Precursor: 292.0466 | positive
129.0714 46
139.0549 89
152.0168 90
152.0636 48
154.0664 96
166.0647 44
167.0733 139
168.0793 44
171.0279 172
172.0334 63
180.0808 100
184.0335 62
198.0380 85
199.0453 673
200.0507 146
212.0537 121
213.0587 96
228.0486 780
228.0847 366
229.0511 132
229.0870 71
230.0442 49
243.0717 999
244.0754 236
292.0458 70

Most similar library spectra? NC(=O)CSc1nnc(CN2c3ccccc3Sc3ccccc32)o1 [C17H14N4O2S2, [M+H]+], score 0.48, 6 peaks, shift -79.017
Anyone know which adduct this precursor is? [M+H]+
Exact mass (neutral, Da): 291.0388
Neutral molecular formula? C14H13NO2S2
Detected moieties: aniline nitrogen, sulfonamide, benzene ring, thiophene, alkyne
Can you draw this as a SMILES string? C#Cc1cccc(NS(=O)(=O)c2ccc(CC)s2)c1
Which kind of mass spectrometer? Bruker timsTOF Pro 2
CE: 20/40/60 eV combined
Collision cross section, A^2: 170.0
